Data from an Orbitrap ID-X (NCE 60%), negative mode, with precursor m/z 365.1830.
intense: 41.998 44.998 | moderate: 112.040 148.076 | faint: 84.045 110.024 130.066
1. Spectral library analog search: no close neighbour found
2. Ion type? [M+HCOO]-
3. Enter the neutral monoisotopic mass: 320.1848
4. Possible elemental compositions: C16H24N4O3 (-0.1 ppm), C10H25N8O2P (+3.1 ppm), C15H28O7 (+4.0 ppm), C9H21FN10O2 (+4.7 ppm); 10 CHNOPSFCl formulas within 5 ppm
5. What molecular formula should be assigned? C16H24N4O3
6. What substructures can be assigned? amide; secondary amine; benzene ring
7. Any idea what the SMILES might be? C(NC(C)(C(N)=O)c1ccccc1)C(=O)NC(C)C(=O)N(C)C
